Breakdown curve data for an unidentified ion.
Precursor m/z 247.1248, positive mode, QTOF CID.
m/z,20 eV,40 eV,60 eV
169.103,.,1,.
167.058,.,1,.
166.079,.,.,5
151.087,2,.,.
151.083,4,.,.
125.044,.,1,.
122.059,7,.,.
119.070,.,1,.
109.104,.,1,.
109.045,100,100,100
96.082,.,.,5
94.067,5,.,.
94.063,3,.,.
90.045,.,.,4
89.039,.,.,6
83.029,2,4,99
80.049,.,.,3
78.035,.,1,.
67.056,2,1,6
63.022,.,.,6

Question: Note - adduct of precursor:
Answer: [M+H]+
Question: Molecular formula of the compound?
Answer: C14H15FN2O
Question: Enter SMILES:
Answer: N#CC1(C(=O)NCc2ccc(F)cc2)CCCC1
